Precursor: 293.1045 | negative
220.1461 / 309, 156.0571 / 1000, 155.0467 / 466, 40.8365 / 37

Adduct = [M-H]-
Formula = C16H14N4O2
Fragments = 156.0571 C9H6N3-
Smiles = Cc1noc(C)c1Cc1nc(-c2ccc3cc[nH]c3c2)no1
Name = 6-{5-[(3,5-dimethyl-1,2-oxazol-4-yl)methyl]-1,2,4-oxadiazol-3-yl}-1H-indole
Instrument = Bruker timsTOF Pro 2
Collision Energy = 20 eV
Ccs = 190.3
